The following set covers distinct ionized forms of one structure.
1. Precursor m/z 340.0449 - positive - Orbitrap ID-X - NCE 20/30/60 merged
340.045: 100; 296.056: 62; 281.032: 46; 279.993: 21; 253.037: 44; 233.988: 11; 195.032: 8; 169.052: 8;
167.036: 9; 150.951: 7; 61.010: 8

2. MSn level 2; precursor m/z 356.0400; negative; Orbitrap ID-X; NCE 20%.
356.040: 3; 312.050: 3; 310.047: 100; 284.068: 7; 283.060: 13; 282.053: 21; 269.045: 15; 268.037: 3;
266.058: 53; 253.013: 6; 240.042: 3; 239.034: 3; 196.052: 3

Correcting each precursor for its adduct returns 357.0482 from 340.0449 as [M+H-H2O]+, 357.0473 from 356.0400 as [M-H]-.
Formula	C17H11NO8
Fragments	from the [M-H]- precursor, 310.047 C17H10O6-; 282.053 C16H10O5-; 269.045 C15H9O5-; 266.058 C16H10O4-
Class	Benzenoids > Phenanthrenes and derivatives
Np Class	Alkaloids / Tyrosine alkaloids
Name	Aristolochic acid d
Smiles	COc1cc(O)cc2c1cc([N+](=O)[O-])c1c(C(=O)O)cc3c(c12)OCO3
Main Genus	Aristolochia
